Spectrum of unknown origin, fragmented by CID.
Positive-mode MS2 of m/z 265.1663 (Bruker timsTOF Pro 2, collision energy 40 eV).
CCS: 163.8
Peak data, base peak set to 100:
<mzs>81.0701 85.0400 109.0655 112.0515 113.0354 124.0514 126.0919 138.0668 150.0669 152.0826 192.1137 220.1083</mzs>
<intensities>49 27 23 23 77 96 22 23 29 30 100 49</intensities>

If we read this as [M+H]+, the neutral should be 265.1663 - 1.0073 = 264.1590 Da.
Note: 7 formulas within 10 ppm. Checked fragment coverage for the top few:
C13H20N4O2 +1.5 ppm, 100%
C10H21FN4O3 -2.8 ppm, 27%
C8H21ClN8 +4.7 ppm, 59%
C13H20N4O2 accounts for m/z 109.0655 as C7H9O+, something the runner-up C8H21ClN8 cannot do.
Given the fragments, C13H20N4O2 is the most plausible formula (+1.5 ppm; RDBE 6).
Assign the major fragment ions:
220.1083 C11H14N3O2+, loss of C2H7N
192.1137 C10H14N3O+, loss of C3H7NO
152.0826 C7H10N3O+, loss of C6H11NO
124.0514 C5H6N3O+, loss of C8H15NO
81.0701 C6H9+, loss of C7H12N4O2
Fragment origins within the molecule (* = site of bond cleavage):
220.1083 *Oc1cncc(N2CC(C(*)=O)CCC2C)n1
152.0826 *CN(*)c1cncc(OCC)n1
The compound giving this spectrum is 1-(6-ethoxypyrazin-2-yl)-6-methylpiperidine-3-carboxamide, C13H20N4O2, SMILES CCOc1cncc(N2CC(C(N)=O)CCC2C)n1.
